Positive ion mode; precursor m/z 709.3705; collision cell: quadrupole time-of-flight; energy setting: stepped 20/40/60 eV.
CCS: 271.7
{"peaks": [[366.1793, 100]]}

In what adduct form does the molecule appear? [2M+Na]+. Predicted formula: C19H25N3O3. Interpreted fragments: 366.1793 C19H25N3NaO3+.
